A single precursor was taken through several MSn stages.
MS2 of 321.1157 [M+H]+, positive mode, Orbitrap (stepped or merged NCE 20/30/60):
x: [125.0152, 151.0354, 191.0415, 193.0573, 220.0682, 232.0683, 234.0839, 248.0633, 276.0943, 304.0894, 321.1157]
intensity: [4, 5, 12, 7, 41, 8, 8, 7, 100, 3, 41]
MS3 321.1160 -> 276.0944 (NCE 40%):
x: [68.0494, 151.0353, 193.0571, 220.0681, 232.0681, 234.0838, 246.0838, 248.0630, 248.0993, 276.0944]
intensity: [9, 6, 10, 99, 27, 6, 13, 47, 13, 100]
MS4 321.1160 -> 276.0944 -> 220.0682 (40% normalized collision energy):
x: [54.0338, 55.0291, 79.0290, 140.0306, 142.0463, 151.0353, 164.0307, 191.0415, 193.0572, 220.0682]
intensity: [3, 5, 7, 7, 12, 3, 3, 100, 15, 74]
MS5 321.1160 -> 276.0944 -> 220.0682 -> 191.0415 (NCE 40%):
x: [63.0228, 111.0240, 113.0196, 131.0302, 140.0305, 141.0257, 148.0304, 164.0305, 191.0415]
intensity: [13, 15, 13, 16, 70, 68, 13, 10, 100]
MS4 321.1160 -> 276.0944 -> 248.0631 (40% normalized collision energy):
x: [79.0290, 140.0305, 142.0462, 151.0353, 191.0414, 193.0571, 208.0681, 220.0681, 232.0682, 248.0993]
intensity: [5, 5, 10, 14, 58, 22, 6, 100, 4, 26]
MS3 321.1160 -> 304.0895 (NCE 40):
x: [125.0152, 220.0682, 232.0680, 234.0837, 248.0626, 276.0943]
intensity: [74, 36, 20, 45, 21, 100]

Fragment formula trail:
C15H15F2N4O2+ -(CH3NO)-> C14H12F2N3O+ -(C3H4O)-> C11H8F2N3+ -(CH3N)-> C10H5F2N2+
C15H15F2N4O2+ -(CH3NO)-> C14H12F2N3O+ -(C2H4)-> C12H8F2N3O+
C15H15F2N4O2+ -(H3N)-> C15H12F2N3O2+
formula	C15H14F2N4O2
smiles	C(N)(=O)C1CN(c2ccc(-c3c(F)cccc3F)nn2)CCO1
